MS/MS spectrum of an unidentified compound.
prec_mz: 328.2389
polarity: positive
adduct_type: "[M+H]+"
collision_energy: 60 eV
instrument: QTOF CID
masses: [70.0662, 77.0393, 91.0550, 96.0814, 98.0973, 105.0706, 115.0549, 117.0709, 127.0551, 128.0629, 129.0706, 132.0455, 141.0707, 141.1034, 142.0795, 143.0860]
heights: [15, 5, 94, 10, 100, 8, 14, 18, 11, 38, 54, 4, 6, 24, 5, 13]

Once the [M+H]+ adduct is accounted for, M = 328.2389 - 1.0073 = 327.2316 Da.
Q: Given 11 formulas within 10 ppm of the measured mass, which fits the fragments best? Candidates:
C20H29N3O +1.7 ppm, 95%
C17H30FN3O2 -1.8 ppm, 68%
C18H34NO2P -3.3 ppm, 62%
C13H26FN9 +6.4 ppm, 65%
C17H33N3OS -8.6 ppm, 57%
Formula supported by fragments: C20H29N3O, +1.7 ppm, RDBE 8.
So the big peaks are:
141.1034 C7H13N2O+, loss of C13H17N
129.0706 C10H9+, loss of C10H21N3O
128.0629 C10H8+, loss of C10H22N3O
117.0709 C9H9+, loss of C11H21N3O
98.0973 C6H12N+, loss of C14H18N2O
91.0550 C7H7+, loss of C13H23N3O; benzyl/tropylium
70.0662 C4H8N+, loss of C16H22N2O; pyrrolinium (proline/pyrrolidine immonium)
Substructures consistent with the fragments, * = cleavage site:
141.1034 *C(=O)NC1CCCN(C)C1
117.0709 *CC(C*)c1ccccc1
98.0973 *C1CCCN(C)C1
91.0550 *C(*)c1ccccc1
Our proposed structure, CN1CCCC(NC(=O)N2C3CCC2CC(c2ccccc2)C3)C1, matches the formula C20H29N3O.
Some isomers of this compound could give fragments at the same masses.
